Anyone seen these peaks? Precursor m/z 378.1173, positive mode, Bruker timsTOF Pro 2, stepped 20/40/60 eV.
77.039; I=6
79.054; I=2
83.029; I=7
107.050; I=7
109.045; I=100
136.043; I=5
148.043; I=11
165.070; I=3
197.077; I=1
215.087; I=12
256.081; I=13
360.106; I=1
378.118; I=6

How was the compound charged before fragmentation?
[M+H]+
Formulas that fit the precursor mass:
C19H20FNO4S (+0.8 ppm), C18H19NO8 (-2.8 ppm), C11H25ClN3O7P (-4.9 ppm), C19H15N5O4 (-6.3 ppm), C12H12F5N9 (-9.4 ppm); 116 CHNOPSFCl formulas within 10 ppm
Give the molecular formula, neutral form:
C19H20FNO4S
Major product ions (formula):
256.081 C12H15FNO2S+, 148.043 C5H10NO2S+, 109.045 C7H6F+
Anything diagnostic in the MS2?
109.045 = fluorobenzyl; 77.039 = phenyl
Degree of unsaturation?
10
Notes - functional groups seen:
amide, sulfone, benzene ring, aryl fluoride
Resolved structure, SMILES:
O=C(COc1ccccc1)N(Cc1cccc(F)c1)C1CCS(=O)(=O)C1
Best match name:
N-(1,1-dioxo-1lambda6-thiolan-3-yl)-N-[(3-fluorophenyl)methyl]-2-phenoxyacetamide
